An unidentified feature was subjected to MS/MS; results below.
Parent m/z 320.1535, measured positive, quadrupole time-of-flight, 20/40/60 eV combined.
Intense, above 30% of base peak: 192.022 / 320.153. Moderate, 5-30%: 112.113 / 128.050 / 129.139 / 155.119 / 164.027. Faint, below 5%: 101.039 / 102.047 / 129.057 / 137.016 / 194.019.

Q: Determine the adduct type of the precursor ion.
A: [M+H]+
Q: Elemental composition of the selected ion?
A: C17H23ClN3O+
Q: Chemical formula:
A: C17H22ClN3O
Q: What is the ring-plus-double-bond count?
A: 8
Q: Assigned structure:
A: Cc1[nH]c2ccc(Cl)cc2c1C(=O)NCC1(C)CCCNC1
Q: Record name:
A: 5-chloro-2-methyl-N-[(3-methylpiperidin-3-yl)methyl]-1H-indole-3-carboxamide
